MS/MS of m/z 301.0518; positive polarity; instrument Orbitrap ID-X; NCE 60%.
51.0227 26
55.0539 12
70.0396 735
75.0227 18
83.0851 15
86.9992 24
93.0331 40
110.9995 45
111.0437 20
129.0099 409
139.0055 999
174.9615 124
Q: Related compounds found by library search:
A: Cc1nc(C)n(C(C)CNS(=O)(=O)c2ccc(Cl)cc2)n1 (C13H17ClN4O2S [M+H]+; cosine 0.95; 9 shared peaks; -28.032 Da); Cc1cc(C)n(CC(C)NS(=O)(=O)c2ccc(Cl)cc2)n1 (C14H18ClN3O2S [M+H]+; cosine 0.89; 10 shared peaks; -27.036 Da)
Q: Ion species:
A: [M+H]+
Q: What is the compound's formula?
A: C11H13ClN4O2S
Q: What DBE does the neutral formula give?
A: 7
Q: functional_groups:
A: sulfonamide; benzene ring; aryl chloride
Q: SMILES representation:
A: CC(CNS(=O)(=O)c1ccc(Cl)cc1)n1cncn1
